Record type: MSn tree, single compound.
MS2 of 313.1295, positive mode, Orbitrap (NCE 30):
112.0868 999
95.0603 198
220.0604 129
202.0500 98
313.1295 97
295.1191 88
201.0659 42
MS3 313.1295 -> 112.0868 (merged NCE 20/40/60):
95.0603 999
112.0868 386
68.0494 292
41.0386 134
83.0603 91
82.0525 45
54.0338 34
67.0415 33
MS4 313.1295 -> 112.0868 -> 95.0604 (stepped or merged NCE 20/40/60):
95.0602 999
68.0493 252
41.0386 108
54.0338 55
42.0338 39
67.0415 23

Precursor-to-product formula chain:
C16H17N4O3+ -(C11H7NO3)-> C5H10N3+ -(H3N)-> C5H7N2+
Q: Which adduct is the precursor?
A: [M+H]+
Q: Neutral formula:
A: C16H16N4O3
Q: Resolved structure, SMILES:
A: COc1ccc2c(=O)c(C(=O)NCCc3cnc[nH]3)c[nH]c2c1
